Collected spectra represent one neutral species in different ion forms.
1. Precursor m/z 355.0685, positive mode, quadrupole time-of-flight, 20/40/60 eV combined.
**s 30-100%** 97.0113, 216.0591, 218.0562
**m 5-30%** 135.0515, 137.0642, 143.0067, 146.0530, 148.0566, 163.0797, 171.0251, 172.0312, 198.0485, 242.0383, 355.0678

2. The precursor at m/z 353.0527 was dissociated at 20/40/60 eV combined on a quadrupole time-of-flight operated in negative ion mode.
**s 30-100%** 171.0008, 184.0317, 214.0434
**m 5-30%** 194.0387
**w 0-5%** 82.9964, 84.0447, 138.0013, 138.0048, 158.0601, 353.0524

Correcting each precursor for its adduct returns 354.0612 from 355.0685 as [M+H]+, 354.0600 from 353.0527 as [M-H]-.
Based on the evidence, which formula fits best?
C16H16ClFN2O2S
Which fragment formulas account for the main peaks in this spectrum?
from the [M-H]- precursor, 184.0317 C9H8ClFN-; 158.0601 C10H8NO-; 84.0447 C4H6NO-
Inferred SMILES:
O=C(NCc1ccsc1)N1CCOC(c2ccc(F)c(Cl)c2)C1
So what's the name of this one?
2-(3-chloro-4-fluorophenyl)-N-[(thiophen-3-yl)methyl]morpholine-4-carboxamide
